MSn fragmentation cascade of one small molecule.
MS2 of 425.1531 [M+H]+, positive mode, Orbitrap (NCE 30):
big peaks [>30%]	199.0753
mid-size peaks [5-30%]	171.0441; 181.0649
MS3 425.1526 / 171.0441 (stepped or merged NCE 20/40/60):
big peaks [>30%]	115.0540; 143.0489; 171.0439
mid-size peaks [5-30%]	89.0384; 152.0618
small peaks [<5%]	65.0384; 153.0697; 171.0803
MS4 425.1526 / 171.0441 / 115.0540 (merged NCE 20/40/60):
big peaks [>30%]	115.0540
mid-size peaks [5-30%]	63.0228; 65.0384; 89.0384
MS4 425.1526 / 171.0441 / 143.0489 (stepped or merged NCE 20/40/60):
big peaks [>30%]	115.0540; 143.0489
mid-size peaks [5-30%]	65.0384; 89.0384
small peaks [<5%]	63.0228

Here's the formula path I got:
C23H25N2O4S+, minus C12H18N2O2S gives C11H7O2+, minus C2O2 gives C9H7+
C23H25N2O4S+, minus C12H18N2O2S gives C11H7O2+, minus CO gives C10H7O+
Q: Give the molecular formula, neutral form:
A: C23H24N2O4S
Q: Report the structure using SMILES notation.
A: CCOc1ccc2ccccc2c1C(=O)Nc1ccc(N2CCCCS2(=O)=O)cc1
